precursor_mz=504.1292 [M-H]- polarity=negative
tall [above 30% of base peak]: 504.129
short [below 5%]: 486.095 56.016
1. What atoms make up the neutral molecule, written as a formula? C26H21F2N5O2S
2. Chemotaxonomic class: Organoheterocyclic compounds > Benzimidazoles > Phenylbenzimidazoles
3. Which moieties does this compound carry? aniline nitrogen; sulfonamide; benzene ring; imidazole; pyrazole; aryl fluoride
4. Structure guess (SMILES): Cn1cc(-c2ccc3c(c2)ncn3-c2cc(NS(=O)(=O)C3CC3)cc(-c3ccc(F)cc3F)c2)cn1
5. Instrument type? Orbitrap ID-X
6. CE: NCE 20%
